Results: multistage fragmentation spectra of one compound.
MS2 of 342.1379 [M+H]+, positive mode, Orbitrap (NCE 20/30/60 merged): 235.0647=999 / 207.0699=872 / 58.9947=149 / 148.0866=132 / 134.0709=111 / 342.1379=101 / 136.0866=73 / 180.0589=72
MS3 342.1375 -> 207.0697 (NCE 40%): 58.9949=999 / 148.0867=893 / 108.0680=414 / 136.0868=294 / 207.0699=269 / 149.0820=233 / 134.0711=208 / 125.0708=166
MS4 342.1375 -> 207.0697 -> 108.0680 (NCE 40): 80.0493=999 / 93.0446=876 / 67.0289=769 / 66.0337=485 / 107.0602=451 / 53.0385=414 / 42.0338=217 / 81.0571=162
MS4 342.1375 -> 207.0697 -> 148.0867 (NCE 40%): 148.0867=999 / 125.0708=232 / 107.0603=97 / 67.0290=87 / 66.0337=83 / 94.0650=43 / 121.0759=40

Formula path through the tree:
C17H20N5OS+ -(C8H9NO)-> C9H11N4S+ -(CHNS)-> C8H10N3+
formula: C17H19N5OS
smiles: Cc1ccc(NC(=O)C(C)Sc2nc3nc(C)cc(C)n3n2)cc1
